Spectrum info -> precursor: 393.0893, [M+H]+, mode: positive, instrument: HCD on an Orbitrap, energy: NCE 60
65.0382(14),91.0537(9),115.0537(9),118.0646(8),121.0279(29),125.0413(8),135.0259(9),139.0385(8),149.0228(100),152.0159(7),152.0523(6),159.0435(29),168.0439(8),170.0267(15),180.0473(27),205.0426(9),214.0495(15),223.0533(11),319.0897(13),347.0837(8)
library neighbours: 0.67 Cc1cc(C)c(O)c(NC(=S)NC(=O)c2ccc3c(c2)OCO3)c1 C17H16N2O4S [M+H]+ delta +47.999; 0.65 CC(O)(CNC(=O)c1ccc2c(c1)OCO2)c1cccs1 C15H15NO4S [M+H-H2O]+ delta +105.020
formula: C21H16N2O4S
fragments: 347.0837 C20H15N2O2S+; 319.0897 C19H15N2OS+; 205.0426 C10H9N2OS+; 121.0279 C7H5O2+; 115.0537 C9H7+
rdbe: 15
class: Organoheterocyclic compounds > Thienopyrimidines
smiles: O=C(O)c1cccc(-c2ccc(-c3nc4sc5c(c4c(=O)[nH]3)CCCC5)o2)c1
